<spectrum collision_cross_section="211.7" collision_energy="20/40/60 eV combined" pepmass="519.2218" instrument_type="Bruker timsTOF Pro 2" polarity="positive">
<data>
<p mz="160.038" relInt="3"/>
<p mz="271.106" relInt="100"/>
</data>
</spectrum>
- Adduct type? [2M+Na]+
- Anyone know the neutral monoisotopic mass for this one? 248.1161
- MolecularFormula: C13H16N2O3
- Putative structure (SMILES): O=C(O)C1CCCN(C(=O)c2cccc(C)n2)C1
- What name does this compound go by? 1-(6-methylpyridine-2-carbonyl)piperidine-3-carboxylic acid
